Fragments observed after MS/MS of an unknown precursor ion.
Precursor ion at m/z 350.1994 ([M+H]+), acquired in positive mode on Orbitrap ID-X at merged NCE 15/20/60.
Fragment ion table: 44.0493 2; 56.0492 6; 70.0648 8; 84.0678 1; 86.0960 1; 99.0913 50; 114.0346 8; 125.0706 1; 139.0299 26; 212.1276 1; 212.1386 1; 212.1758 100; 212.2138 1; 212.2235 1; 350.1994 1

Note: [M+H]+ assumed; M = 350.1994 - 1.0073 = 349.1921 Da.
Accurate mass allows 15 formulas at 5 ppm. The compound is C17H24FN5O2 (+2.1 ppm, 8 rings plus double bonds).
So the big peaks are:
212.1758 C11H22N3O+, loss of C6H3FN2O
139.0299 C6H4FN2O+, loss of C11H21N3O
99.0913 C5H11N2+, loss of C12H14FN3O2
70.0648 C4H8N+, loss of C13H17FN4O2
56.0492 C3H6N+, loss of C14H19FN4O2
Fragment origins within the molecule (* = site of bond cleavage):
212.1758 *N1CCN(CC(=O)N2CCCCC2)CC1
139.0299 *C(=O)Nc1ccc(F)cn1
99.0913 *CN1CCN(*)CC1
Final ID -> O=C(CN1CCN(C(=O)Nc2ccc(F)cn2)CC1)N1CCCCC1 | C17H24FN5O2
